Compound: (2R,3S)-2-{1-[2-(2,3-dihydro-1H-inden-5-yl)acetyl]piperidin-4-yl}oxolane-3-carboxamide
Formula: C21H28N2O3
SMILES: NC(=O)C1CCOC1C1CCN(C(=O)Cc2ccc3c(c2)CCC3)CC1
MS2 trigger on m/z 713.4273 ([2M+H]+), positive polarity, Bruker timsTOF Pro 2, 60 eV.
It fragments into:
131.0854(415) = C10H11+, 165.0894(26) = C10H13O2+, 170.1148(30), 184.1227(32), 199.1452(788) = C10H19N2O2+, 200.1551(47), 357.2192(1000) = C21H29N2O3+
CCS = 270.3
